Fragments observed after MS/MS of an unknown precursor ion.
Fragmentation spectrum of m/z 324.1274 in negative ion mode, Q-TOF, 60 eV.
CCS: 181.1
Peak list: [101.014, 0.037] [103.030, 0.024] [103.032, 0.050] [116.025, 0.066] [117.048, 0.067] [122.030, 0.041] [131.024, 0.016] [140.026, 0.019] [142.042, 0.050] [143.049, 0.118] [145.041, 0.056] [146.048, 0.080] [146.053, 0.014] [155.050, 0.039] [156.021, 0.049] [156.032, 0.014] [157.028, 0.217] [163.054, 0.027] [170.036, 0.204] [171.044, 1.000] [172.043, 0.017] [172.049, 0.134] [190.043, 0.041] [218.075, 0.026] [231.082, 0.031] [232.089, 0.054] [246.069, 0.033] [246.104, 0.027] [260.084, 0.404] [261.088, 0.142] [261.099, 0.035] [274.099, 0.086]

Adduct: [M-H]-
Neutral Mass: 325.1339
Fragments: 142.042 C8H4N3-
Formula: C17H16FN5O
Rdbe: 12
Groups: amide, benzene ring, aryl fluoride
Smiles: CCc1ccc(C(=O)Nc2cc(-n3nnnc3C)ccc2F)cc1
